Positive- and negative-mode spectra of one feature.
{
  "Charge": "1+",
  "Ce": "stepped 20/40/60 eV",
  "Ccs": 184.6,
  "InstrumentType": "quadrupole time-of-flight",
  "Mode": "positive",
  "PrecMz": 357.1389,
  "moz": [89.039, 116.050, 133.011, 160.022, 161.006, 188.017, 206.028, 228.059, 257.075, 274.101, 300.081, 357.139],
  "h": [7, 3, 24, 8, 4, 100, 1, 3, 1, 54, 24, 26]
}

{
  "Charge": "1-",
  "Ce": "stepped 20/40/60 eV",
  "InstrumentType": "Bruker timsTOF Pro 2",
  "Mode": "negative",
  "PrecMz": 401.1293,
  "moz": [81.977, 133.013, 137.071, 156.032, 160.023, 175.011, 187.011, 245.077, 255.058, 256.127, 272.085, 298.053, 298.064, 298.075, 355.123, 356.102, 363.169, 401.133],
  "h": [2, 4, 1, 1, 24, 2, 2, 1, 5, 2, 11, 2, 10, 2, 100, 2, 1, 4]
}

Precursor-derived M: 356.1316 from 357.1389 as [M+H]+, 356.1311 from 401.1293 as [M+HCOO]-.
FORMULA	C18H20N4O2S
FRAGMENTS	from the [M+HCOO]- precursor, 355.123 C18H19N4O2S-, 272.085 C14H14N3OS-, 160.023 C9H6NS-
SMILES	O=C(NC1CC1)NC1CCN(C(=O)c2ncsc2-c2ccccc2)C1
